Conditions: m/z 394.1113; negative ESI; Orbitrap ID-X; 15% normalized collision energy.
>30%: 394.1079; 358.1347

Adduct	[M+Cl]-
Candidate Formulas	C11H20F3N5O5 (+0.7 ppm), C17H21N5O2S (+0.8 ppm), C25H17N3 (-1.0 ppm), C16H25NO6S (+4.6 ppm); 33 CHNOPSFCl formulas within 5 ppm
Formula	C17H21N5O2S
Fragments	358.1347 C17H20N5O2S-
Smiles	Cc1cc2c(NC(C)c3cccc(S(=O)(=O)N(C)C)c3)nccn2n1
